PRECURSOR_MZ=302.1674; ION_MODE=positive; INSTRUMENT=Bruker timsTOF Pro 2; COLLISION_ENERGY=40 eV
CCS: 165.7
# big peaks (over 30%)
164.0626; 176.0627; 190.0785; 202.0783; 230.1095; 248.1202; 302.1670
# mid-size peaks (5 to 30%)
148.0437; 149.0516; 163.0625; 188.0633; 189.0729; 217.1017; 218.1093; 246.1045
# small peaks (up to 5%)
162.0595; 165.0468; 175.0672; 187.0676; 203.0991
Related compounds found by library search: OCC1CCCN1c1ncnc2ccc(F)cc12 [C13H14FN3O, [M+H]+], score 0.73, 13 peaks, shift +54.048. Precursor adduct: [M+H]+. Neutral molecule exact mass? 301.1590. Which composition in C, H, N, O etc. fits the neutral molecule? C17H20FN3O. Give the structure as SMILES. C1CC1COC1CCCN(c2ncnc3c(F)cccc23)C1.
